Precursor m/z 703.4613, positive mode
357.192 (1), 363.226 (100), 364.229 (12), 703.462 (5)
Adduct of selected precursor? [2M+Na]+
Give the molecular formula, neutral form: C18H32N2O4
Instrument: Bruker timsTOF Pro 2
Energy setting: 20 eV
Collision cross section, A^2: 268.2
